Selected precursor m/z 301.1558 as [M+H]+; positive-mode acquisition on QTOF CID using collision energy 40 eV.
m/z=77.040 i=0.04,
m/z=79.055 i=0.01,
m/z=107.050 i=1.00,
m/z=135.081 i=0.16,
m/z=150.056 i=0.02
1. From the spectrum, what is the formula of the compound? C17H20N2O3
2. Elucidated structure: O=c1cc(C)n(C)cc1C(=O)NCc1ccc(OCC)cc1
